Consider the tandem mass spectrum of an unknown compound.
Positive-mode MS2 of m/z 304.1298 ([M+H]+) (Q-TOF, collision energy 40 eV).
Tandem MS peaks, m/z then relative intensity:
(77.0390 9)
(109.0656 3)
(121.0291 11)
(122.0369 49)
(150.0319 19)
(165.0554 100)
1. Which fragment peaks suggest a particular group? 77.0390 = phenyl
2. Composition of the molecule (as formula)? C15H17N3O4
3. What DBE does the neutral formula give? 9
4. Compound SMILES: COc1cccc(C(=O)NCc2nc(C3CC3)no2)c1OC
